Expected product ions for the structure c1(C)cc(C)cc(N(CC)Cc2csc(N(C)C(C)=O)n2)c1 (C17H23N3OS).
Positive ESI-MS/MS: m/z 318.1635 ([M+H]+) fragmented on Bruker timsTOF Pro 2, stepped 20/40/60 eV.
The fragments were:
169.044 | 100
127.033 | 82
186.129 | 60
128.019 | 34
318.164 | 32
83.061 | 19
100.022 | 12
134.097 | 8
171.105 | 5
148.113 | 4
86.007 | 3
149.120 | 3
